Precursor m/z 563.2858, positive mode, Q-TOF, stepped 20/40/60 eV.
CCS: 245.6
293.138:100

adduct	[2M+Na]+
formula	C15H18N4O
precursor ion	C30H36N8NaO2+
fragments	293.138 C15H18N4NaO+
